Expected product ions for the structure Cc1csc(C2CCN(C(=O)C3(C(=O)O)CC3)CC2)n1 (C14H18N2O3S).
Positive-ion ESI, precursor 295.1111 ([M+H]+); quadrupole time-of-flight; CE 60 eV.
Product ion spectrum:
166.070/1.00 C9H12NS+;138.038/0.76 C7H8NS+;137.030/0.56 C7H7NS+;150.038/0.54 C8H8NS+;151.046/0.51 C8H9NS+;100.023/0.40 C4H6NS+;112.023/0.32 C5H6NS+;82.066/0.25 C5H8N+;113.030/0.23 C5H7NS+;95.013/0.22 C5H3O2+;164.054/0.22 C9H10NS+;139.046/0.21 C7H9NS+;126.037/0.20 C6H8NS+;183.095/0.12 C9H15N2S+;132.082/0.12 C9H10N+;93.059/0.10 C6H7N+;209.075/0.10 C10H13N2OS+;94.065/0.09 C6H8N+;95.074/0.09 C6H9N+;181.081/0.08 C9H13N2S+
